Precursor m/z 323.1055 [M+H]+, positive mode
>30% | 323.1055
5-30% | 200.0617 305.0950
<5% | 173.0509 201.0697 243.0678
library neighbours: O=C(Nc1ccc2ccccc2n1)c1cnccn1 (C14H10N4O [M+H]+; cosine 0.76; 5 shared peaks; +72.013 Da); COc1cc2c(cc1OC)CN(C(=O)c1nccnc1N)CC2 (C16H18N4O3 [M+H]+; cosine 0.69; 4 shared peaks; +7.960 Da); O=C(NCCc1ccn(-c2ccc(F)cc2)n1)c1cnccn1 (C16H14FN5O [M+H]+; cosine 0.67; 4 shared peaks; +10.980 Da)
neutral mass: 322.0978
formula: C16H11FN6O
fragments: 305.0950 C16H10FN6+, 200.0617 C11H7FN3+
rdbe: 14
class: Benzodiazines
smiles: O=C(NNc1nc2cc(F)ccc2n2cccc12)c1cnccn1
instrument: Orbitrap ID-X
collision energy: 20% (normalized)
